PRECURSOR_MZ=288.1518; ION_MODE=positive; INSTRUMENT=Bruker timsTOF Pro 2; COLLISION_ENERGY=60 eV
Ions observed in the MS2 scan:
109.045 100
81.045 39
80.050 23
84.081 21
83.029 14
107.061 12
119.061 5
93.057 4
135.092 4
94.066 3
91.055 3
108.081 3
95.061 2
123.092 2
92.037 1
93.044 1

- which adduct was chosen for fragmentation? [M+H]+
- Which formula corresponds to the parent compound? C16H18FN3O
- Identify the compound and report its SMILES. O=C(Cc1ccccc1F)N1CCCCC1c1cn[nH]c1
